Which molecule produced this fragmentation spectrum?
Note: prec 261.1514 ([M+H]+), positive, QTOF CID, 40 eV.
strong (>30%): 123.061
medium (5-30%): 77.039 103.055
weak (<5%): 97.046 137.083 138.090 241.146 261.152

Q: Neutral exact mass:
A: 260.1437
Q: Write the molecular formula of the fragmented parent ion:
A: C14H18FN4+
Q: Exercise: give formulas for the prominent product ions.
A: 123.061 C8H8F+, 103.055 C8H7+, 77.039 C6H5+
Q: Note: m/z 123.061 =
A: C8H8F+
Q: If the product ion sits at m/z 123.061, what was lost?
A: C6H10N4
Q: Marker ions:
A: 77.039 = phenyl
Q: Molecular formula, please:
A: C14H17FN4
Q: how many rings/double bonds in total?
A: 8
Q: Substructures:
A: benzene ring; aryl fluoride
Q: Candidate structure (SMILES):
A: c1(CNc2nnc3n2CCCC3)cc(C)ccc1F
